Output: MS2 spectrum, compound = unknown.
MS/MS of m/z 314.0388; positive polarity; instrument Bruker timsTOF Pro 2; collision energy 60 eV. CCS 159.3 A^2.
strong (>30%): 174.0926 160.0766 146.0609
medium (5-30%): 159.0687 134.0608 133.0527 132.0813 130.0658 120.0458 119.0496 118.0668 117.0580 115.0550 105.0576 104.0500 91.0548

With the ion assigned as [M+H]+, the free molecule has mass 314.0388 - 1.0073 = 313.0315.
Allowing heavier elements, C13H16BrNO3 fits at +0.5 ppm (RDBE 6).
With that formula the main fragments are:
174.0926 C11H12NO+, loss of C2H5BrO2
160.0766 C10H10NO+, loss of C3H7BrO2
159.0687 C10H9NO+, loss of C3H8BrO2
146.0609 C9H8NO+, loss of C4H9BrO2
132.0813 C9H10N+, loss of C4H7BrO3
130.0658 C9H8N+, loss of C4H9BrO3
119.0496 C8H7O+, loss of C5H10BrNO2
117.0580 C8H7N+, loss of C5H10BrO3
91.0548 C7H7+, loss of C6H10BrNO3
Suggested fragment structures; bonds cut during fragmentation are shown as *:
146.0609 *c1ccc2c(c1)N(*)CC(C)O2
The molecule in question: 1-(6-bromo-2-methyl-3,4-dihydro-2H-1,4-benzoxazin-4-yl)-2-methoxypropan-1-one (C13H16BrNO3), SMILES COC(C)C(=O)N1CC(C)Oc2ccc(Br)cc21.
